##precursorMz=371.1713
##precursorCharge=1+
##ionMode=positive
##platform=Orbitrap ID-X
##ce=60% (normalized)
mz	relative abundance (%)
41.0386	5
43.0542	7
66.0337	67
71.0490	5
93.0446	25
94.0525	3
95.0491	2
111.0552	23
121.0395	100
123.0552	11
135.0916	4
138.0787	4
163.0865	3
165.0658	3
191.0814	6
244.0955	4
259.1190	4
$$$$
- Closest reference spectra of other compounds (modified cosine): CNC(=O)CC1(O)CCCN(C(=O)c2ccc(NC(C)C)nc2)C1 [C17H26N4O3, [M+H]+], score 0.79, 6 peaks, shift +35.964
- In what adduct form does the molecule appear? [M+H]+
- Formula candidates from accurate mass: C19H22N4O4 (-0.2 ppm), C11H24ClFN8O3 (-1.0 ppm), C13H23N8O3P (+2.6 ppm), C20H23FN4S (+3.5 ppm), C16H28F2O5S (+4.0 ppm); 38 CHNOPSFCl formulas within 5 ppm
- What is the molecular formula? C19H22N4O4
- Report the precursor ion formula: C19H23N4O4+
- Canonical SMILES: COc1ccc(NC(C)=O)cc1NC(=O)c1ccnc(NC(=O)C(C)C)c1
